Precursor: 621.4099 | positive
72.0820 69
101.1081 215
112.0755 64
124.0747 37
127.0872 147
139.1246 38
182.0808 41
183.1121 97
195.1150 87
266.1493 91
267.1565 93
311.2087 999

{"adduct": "[2M+H]+", "formula": "C15H26N4O3", "smiles": "N(C)(C)CCN1CN(C(=O)C2(C)CCC(=O)NC2)C(C)C1=O", "instrument": "Bruker timsTOF Pro 2", "collision_energy": "60 eV", "ccs": "236.6"}
